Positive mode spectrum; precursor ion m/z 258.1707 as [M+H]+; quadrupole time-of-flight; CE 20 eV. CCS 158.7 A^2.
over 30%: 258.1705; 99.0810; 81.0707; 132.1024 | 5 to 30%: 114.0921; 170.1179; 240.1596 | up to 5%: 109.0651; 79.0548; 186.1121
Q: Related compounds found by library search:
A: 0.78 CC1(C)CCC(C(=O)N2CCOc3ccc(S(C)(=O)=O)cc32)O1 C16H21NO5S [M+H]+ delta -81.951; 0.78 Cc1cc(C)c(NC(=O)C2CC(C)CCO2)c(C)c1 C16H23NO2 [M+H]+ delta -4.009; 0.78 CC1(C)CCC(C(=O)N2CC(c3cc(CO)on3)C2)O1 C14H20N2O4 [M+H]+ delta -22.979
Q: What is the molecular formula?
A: C13H23NO4
Q: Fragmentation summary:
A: 132.1024 C6H14NO2+, 99.0810 C6H11O+, 81.0707 C6H9+
Q: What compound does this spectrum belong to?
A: 1-[4-(5-ethyloxolane-2-carbonyl)morpholin-2-yl]ethan-1-ol
Q: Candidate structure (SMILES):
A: CCC1CCC(C(=O)N2CCOC(C(C)O)C2)O1
